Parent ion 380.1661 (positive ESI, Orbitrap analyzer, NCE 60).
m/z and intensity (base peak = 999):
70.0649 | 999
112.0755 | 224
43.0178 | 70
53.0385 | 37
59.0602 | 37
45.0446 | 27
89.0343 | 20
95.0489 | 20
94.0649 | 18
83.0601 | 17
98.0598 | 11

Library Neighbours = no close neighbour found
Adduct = [M+H]+
Formula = C14H25N3O9
Class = Organooxygen compounds / Carbohydrates and carbohydrate conjugates
Smiles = CC1OC(OC2C(O)C(O)C(O)C(O)C2O)C(N)CC1N=C(N)C(=O)O
Name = Kasuminl
Reported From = Streptomyces kasugaensis, Streptomyces celluloflavus
